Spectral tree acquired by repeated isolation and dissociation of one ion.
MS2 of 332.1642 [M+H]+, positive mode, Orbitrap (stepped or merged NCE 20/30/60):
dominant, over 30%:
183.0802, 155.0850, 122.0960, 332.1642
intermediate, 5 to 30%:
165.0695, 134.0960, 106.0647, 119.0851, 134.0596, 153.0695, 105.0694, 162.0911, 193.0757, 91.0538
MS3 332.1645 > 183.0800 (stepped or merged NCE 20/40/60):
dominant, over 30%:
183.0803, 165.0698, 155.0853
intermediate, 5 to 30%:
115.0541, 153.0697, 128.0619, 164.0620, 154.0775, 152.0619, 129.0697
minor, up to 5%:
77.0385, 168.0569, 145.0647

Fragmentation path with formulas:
C22H22NO2+ -(C9H11NO)-> C13H11O+
Neutral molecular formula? C22H21NO2
Give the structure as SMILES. CCc1ccc(NC(=O)COc2ccccc2-c2ccccc2)cc1
